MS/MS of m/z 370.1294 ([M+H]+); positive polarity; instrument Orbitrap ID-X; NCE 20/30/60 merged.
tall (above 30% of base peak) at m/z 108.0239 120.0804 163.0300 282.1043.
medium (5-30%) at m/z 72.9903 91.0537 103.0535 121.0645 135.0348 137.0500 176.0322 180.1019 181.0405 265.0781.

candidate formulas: C12H17FN9O2P (-1.5 ppm), C11H24N5O5PS (-3.9 ppm), C18H16FN5O3 (-4.3 ppm); 45 CHNOPSFCl formulas within 5 ppm
formula: C18H16FN5O3
diagnostic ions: 120.0804 = phenylalanine immonium; 91.0537 = benzyl/tropylium
rdbe: 13
smiles: Fc1ccc(-n2cnnn2)c(C(=O)NC(Cc2ccccc2)C(=O)OC)c1
